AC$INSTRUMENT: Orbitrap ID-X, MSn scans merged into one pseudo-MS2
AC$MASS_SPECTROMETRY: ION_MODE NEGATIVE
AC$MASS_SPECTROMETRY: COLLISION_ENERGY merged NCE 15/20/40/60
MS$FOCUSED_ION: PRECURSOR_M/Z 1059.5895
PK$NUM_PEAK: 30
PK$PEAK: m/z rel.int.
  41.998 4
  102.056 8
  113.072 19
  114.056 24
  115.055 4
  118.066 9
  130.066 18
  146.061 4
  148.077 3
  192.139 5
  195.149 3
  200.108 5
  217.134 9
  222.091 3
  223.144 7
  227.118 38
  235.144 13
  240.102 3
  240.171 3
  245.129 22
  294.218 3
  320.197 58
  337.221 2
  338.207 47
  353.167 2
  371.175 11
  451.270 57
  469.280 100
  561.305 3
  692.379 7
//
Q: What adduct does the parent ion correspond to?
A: [M+HCOO]-
Q: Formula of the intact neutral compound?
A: C58H78N8O8
Q: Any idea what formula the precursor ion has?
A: C59H79N8O10-
Q: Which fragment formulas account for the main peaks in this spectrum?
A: 320.197 C17H26N3O3-; 235.144 C13H19N2O2-; 223.144 C12H19N2O2-
Q: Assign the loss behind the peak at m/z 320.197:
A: C42H53N5O7
Q: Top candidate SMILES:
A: CNC(C)C(=O)NC(C(=O)N1CCCC1C(=O)NC1c2ccccc2CC1OCC#CC#CCOC1Cc2ccccc2C1NC(=O)C1CCCN1C(=O)C(NC(=O)C(C)NC)C1CCCCC1)C1CCCCC1
